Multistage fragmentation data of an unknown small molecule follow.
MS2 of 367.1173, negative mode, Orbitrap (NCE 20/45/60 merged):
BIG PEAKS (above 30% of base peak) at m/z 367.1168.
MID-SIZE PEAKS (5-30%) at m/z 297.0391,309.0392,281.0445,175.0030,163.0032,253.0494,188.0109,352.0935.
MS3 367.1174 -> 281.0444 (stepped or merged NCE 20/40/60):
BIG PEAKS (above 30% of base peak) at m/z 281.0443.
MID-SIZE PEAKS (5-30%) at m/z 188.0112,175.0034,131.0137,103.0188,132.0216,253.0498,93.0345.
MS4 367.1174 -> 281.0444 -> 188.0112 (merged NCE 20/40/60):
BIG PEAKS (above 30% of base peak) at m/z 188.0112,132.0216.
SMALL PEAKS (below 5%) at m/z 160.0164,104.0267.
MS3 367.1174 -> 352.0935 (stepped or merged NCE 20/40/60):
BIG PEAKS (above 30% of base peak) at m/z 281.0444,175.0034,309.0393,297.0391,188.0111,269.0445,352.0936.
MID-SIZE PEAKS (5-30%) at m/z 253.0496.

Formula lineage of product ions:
C21H19O6- -(C5H10O)-> C16H9O5- -(C6H5O)-> C10H4O4-
C21H19O6- -(CH3)-> C20H16O6-
{"adduct": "[M-H]-", "formula": "C21H20O6", "smiles": "COc1ccc(-c2oc3c(CC=C(C)C)c(O)cc(O)c3c(=O)c2O)cc1", "name": "Icaritin"}
